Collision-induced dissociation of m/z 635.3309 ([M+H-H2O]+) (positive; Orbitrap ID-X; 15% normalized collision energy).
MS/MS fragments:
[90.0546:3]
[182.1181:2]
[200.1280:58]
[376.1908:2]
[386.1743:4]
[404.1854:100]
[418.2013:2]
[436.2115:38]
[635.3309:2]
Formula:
C36H48N2O9
Can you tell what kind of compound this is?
Carboxylic acids and derivatives
Can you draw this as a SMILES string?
COC1C=CC=CC=CCC(OC(=O)C(C)NC(=O)C2CCCCC2)C(C)C(O)C(C)=CCCC2=C(O)C(=O)C=C(NC(=O)C1)C2=O
Identified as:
Hydroxymycotrienin A
